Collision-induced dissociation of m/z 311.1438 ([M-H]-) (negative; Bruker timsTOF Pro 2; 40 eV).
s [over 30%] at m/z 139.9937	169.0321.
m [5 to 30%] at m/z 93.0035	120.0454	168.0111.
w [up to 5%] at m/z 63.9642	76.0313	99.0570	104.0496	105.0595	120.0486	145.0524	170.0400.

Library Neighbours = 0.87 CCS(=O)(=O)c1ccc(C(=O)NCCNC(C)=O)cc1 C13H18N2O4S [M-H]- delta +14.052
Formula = C15H24N2O3S
Smiles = CCS(=O)(=O)c1ccc(N(C)CC(=O)NC(C)(C)C)cc1
